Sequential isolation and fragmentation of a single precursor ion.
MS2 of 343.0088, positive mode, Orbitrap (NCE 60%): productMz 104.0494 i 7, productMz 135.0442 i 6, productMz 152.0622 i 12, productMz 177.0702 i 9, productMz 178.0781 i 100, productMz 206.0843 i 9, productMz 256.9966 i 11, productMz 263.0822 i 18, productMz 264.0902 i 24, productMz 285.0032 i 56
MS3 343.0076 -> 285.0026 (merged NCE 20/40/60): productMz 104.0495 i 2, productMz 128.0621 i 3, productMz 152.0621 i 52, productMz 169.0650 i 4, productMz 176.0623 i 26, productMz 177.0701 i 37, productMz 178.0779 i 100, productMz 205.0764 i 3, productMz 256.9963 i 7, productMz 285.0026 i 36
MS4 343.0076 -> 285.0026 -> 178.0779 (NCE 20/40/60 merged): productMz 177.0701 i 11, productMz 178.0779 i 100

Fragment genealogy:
C16H12BrN2O2+ -(C2H2O2)-> C14H10BrN2+
1. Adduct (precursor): [M+H]+
2. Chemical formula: C16H11BrN2O2
3. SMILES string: Brc1cccc(-c2cc(-c3ccc4c(c3)OCO4)[nH]n2)c1
